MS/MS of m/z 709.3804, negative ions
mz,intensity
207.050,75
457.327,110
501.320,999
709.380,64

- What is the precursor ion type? [M+HCOO]-
- Formula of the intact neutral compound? C36H56O11
- Assign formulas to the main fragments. 501.320 C30H45O6-, 207.050 C7H11O7-
- Biosynthetic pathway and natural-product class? Terpenoids > Triterpenoids
- Putative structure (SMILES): C(=O)C1(C)C(O)C(O)CC2(C)C1CCC1(C)C2CC=C2C3C(O)C(C)(C)CCC3(C(=O)OC3OC(CO)C(O)C(O)C3O)CCC21C
- Dominant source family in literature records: Gesneriaceae
- Instrument: Orbitrap ID-X
- Collision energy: 20% (normalized)
